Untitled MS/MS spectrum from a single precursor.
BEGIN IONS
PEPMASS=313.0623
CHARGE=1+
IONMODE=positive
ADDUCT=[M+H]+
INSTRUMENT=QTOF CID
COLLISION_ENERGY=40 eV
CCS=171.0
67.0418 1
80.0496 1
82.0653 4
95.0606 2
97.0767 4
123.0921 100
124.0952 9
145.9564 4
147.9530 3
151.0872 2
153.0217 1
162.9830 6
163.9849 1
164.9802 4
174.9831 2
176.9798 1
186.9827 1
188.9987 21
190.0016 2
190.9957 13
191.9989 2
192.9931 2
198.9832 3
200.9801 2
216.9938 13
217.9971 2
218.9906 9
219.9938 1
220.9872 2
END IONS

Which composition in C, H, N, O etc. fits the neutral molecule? C13H14Cl2N4O
List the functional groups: amide; pyridine; pyrazole; aryl chloride
Give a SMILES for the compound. Cc1cc(C)n(C(C)C(=O)Nc2cc(Cl)c(Cl)cn2)n1
